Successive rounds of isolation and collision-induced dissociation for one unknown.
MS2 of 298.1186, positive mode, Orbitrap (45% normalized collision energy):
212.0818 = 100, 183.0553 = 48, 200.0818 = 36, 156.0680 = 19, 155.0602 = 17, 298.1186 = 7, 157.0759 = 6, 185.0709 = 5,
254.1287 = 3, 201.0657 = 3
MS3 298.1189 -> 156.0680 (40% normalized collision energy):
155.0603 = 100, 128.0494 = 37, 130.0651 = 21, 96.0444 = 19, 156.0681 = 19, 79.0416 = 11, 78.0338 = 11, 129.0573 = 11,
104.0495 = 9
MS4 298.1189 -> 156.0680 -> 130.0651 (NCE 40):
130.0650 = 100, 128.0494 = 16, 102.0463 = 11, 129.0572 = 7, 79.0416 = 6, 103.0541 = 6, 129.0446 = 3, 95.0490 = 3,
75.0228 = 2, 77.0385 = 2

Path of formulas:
C16H16N3O3+ -(C6H8NO3)-> C10H8N2+ -(CN)-> C9H8N+
Adduct: [M+H]+
Formula: C16H15N3O3
Smiles: c1(C(=O)NCC2(C(=O)O)CC2)ccc(-c2ccccn2)nc1
